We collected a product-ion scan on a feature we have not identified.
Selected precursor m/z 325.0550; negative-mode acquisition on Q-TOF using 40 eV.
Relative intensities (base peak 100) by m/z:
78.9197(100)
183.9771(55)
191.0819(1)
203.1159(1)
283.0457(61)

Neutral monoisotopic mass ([M-H]-): 325.0550 + 1.0073 = 326.0623 Da
Allowing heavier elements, C14H19BrN2O2 fits at -2.2 ppm (RDBE 6).
Candidate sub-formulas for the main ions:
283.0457 C12H16BrN2O-, loss of ketene (C2H2O)
183.9771 C7H7BrN-, loss of C7H11NO2
78.9197 Br-, loss of C14H18N2O2; bromide
Spectrum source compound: CC(=O)NC(C(=O)Nc1ccc(Br)c(C)c1)C(C)C, C14H19BrN2O2.
